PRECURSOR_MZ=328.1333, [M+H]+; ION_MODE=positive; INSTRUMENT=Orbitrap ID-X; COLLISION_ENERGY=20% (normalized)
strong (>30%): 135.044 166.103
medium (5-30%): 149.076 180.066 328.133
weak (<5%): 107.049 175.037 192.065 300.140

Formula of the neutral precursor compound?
C19H18FNO3
Deduced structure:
O=C(NCC1(c2ccc(F)cc2)CC1)C1COc2ccccc2O1
